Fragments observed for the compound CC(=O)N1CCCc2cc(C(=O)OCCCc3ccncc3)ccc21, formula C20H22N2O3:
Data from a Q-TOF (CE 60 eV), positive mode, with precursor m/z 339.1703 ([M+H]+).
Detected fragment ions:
(77.039,9%) C6H5+ | (79.042,3%) C5H5N+ | (80.049,7%) C5H6N+ | (91.054,11%) C7H7+ | (92.050,16%) C6H6N+ | (93.057,20%) C6H7N+ | (93.070,5%) | (103.055,7%) C8H7+ | (104.050,4%) C7H6N+ | (105.058,4%) C7H7N+ | (106.066,16%) C7H8N+ | (117.058,5%) C8H7N+ | (118.066,29%) C8H8N+ | (120.081,100%) C8H10N+ | (132.081,13%) C9H10N+ | (160.076,23%) C10H10NO+
